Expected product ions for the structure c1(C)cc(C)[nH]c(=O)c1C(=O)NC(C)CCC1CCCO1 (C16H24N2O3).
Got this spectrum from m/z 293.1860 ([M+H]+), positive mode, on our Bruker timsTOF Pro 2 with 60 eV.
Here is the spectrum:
**Big peaks, above 30% of base peak** 94.0659 [C6H8N+]; 150.0558 [C8H8NO2+]
**Mid-size peaks, 5-30%** 67.0546 [C5H7+]; 77.0388; 78.0355 [C5H4N+]; 93.0579 [C6H7N+]
